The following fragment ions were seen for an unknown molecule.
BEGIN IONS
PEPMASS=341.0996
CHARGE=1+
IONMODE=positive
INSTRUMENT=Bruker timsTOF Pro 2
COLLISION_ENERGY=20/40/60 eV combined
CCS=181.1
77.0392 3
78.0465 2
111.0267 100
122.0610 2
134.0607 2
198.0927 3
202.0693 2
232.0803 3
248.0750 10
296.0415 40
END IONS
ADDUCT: [M+H]+
NEUTRAL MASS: 340.0915
PRECURSOR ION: C15H21N2O3S2+
FRAGMENTS: 296.0415 C13H14NO3S2+, 111.0267 C6H7S+, 77.0392 C6H5+
NEUTRAL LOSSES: C2H7N (dimethylamine or ethylamine) to 296.0415
DIAGNOSTIC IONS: 77.0392 = phenyl
FORMULA: C15H20N2O3S2
RDBE: 7
GROUPS: methoxy, aniline nitrogen, sulfonamide, benzene ring, thiophene
SMILES: COc1cc(NCc2ccc(C)s2)ccc1S(=O)(=O)N(C)C
